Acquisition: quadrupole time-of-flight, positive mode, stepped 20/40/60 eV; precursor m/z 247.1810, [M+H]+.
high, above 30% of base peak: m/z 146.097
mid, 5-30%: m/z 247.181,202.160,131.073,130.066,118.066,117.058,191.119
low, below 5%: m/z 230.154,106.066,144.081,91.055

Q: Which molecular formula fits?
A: C15H22N2O
Q: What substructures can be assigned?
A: amide; aniline nitrogen; benzene ring
Q: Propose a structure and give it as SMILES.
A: CC(C)CN1c2ccccc2C(C(N)=O)CC1C
